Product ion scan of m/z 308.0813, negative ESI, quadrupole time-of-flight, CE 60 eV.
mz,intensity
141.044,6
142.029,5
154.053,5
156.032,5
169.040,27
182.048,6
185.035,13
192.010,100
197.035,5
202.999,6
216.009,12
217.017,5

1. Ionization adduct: [M-H]-
2. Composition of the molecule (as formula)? C14H16ClN3O3
3. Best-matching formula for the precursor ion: C14H15ClN3O3-
4. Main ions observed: 217.017 C11H6ClN2O-, 197.035 C11H5N2O2-, 169.040 C10H5N2O-
5. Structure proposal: c1cc(OC)cc2c(NCC(O)C(=O)NC)c(Cl)cnc12
6. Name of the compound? 3-[(3-chloro-6-methoxyquinolin-4-yl)amino]-2-hydroxy-N-methylpropanamide
